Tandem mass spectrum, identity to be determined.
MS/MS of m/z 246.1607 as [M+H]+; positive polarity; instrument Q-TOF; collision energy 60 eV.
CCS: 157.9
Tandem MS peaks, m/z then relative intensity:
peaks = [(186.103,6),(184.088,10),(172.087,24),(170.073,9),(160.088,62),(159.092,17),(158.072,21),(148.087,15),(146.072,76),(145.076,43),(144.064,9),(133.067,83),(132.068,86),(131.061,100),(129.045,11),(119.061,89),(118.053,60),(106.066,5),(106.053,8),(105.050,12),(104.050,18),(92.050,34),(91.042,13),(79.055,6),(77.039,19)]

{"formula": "C14H19N3O", "smiles": "Cn1c(N2CCC(CO)CC2)nc2ccccc21"}
